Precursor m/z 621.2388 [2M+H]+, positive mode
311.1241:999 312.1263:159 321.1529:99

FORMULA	C12H20F2N2O3S
PRECURSOR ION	C24H41F4N4O6S2+
INSTRUMENT	Bruker timsTOF Pro 2
COLLISION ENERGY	20 eV
CCS	227.3
